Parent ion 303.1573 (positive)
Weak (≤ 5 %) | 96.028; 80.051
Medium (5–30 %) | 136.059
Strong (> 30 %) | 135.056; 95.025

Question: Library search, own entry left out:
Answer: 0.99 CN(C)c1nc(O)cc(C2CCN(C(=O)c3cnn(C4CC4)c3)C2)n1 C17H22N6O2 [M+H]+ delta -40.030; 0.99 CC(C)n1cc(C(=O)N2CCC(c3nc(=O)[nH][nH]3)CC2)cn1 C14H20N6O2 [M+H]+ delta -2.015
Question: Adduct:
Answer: [M+H]+
Question: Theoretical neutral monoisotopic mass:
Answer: 302.1491
Question: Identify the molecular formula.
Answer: C14H18N6O2
Question: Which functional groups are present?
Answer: amide; piperidine; pyrazole
Question: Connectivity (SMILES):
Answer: O=C(c1cnn(C2CC2)c1)N1CCC(c2nc(=O)[nH][nH]2)CC1
Question: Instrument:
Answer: Bruker timsTOF Pro 2
Question: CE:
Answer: 60 eV
Question: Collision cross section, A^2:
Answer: 177.7
